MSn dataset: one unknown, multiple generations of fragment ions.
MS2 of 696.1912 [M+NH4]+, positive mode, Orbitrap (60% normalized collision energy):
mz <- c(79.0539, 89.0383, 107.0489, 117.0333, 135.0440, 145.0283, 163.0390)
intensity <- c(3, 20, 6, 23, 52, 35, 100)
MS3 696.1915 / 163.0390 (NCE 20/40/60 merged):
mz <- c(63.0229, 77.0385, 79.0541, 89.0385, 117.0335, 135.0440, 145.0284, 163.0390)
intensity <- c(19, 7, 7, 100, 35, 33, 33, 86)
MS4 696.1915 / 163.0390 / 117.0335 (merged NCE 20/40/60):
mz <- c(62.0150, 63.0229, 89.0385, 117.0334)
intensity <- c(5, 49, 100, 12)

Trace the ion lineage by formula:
C34H34NO15+, minus C25H27NO12 gives C9H7O3+, minus CH2O2 gives C8H5O+
Formula	C34H30O15
Smiles	O=C(C=Cc1ccc(O)c(O)c1)OC1CC(O)(C(=O)O)CC(OC(=O)C=Cc2ccc(O)c(O)c2)C1OC(=O)C=Cc1ccc(O)c(O)c1
Name	3,4,5-tricaffeoylquinic acid
Main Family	Asteraceae
